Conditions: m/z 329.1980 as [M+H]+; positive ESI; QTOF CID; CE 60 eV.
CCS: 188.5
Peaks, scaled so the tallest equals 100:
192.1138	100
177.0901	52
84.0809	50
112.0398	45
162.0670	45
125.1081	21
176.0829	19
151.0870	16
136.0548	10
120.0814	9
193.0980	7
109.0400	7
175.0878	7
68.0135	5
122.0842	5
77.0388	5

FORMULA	C18H24N4O2
NAME	2-tert-butyl-4-methyl-6-oxo-N-[2-(phenylamino)ethyl]-1,6-dihydropyrimidine-5-carboxamide
SMILES	Cc1nc(C(C)(C)C)[nH]c(=O)c1C(=O)NCCNc1ccccc1
